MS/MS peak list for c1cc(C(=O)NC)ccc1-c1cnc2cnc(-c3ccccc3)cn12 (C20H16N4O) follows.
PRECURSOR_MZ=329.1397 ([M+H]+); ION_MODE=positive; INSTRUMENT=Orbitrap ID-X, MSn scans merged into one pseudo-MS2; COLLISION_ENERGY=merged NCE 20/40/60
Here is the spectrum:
329.140[1.00] = C20H17N4O+, 272.119[0.35] = C18H14N3+, 58.029[0.26] = C2H4NO+, 120.081[0.18], 128.050[0.17], 245.108[0.17], 270.103[0.12] = C18H12N3+, 91.054[0.10], 146.060[0.09], 118.065[0.08] = C8H8N+, 271.111[0.08], 142.065[0.07], 95.049[0.06], 115.054[0.06], 51.023[0.06], 169.076[0.05]
